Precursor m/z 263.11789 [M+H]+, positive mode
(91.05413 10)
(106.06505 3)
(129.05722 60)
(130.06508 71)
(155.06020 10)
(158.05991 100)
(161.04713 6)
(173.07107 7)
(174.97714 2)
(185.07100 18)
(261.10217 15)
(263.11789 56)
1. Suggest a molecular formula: C17H14N2O
2. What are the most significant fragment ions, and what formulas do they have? 185.07100 C11H9N2O+; 173.07107 C10H9N2O+; 158.05991 C10H8NO+; 155.06020 C10H7N2+; 130.06508 C9H8N+; 129.05722 C9H7N+; 91.05413 C7H7+
3. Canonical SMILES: O=C(NCc1ccccc1)c1ccc2ncccc2c1
4. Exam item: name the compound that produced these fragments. N-benzylquinoline-6-carboxamide
5. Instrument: Orbitrap ID-X
6. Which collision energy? 45% (normalized)
